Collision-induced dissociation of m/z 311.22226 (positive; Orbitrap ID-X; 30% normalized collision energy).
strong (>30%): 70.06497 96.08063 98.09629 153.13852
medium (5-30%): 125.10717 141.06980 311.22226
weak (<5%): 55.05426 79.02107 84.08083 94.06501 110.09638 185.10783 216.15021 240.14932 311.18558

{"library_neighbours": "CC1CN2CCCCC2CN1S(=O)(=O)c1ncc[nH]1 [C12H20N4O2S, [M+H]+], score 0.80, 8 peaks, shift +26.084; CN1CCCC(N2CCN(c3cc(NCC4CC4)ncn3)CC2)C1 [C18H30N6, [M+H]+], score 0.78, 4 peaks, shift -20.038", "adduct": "[M+H]+", "formula": "C19H26N4", "rdbe": "9", "smiles": "CN1CCC(N2CC(n3c(C4CC4)nc4ccccc43)C2)CC1"}
